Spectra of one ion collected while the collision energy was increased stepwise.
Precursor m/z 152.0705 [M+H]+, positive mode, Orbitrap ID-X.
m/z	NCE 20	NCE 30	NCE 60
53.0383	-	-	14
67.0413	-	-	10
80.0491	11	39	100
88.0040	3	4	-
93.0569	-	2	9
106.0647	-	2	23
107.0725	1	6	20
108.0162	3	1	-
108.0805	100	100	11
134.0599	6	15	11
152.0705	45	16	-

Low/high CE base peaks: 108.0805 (C7H10N+) / 80.0491 (C5H6N+).
Suggest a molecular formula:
C8H9NO2
Structure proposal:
O=C(O)c1cc2n(c1)CCC2
